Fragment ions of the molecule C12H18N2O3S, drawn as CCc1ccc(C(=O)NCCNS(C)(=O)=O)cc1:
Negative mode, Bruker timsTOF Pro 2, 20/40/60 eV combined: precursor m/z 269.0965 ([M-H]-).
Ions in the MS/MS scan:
# high (> 30 %)
78.9741 [HNO2S-] 93.9974 [CH4NO2S-] 269.0971 [C12H17N2O3S-]
# mid (5–30 %)
191.1194 [C11H15N2O-]
# low (≤ 5 %)
63.9629 [O2S-] 148.0767 [C9H10NO-]
Collision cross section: 167.8
